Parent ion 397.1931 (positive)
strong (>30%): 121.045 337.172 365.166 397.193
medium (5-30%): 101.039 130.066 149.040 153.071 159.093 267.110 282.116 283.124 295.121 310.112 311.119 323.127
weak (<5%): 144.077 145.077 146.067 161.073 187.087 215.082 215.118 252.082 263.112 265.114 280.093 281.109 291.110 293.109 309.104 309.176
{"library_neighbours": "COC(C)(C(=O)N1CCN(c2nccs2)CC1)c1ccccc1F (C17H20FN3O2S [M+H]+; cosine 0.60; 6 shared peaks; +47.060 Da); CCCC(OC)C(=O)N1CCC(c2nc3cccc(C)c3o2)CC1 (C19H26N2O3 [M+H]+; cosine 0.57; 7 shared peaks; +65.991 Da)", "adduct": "[M+H]+", "formula": "C23H25FN2O3", "smiles": "COC(C)(C(=O)Nc1ccc2c(c1)CCC(=O)N2CC1CC1)c1ccccc1F", "instrument": "Bruker timsTOF Pro 2", "collision_energy": "stepped 20/40/60 eV", "ccs": "205.4"}
